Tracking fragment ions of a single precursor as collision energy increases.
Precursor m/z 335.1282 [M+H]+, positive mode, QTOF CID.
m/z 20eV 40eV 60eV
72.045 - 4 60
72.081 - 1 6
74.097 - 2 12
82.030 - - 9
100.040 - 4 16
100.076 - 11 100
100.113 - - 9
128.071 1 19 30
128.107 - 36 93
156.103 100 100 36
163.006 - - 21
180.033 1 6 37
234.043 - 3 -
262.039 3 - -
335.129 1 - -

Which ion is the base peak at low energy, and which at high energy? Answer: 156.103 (C8H14NO2+) and 100.076 (C5H10NO+), respectively.
1. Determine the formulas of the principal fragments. 180.033 C8H7ClN3+; 163.006 C8H4ClN2+; 156.103 C8H14NO2+; 128.107 C7H14NO+; 128.071 C6H10NO2+; 100.076 C5H10NO+; 100.040 C4H6NO2+; 74.097 C4H12N+
2. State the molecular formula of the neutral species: C16H19ClN4O2
3. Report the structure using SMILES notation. CCN(CC)C(=O)CCC(=O)Nc1ccc2cc(Cl)cnc2n1
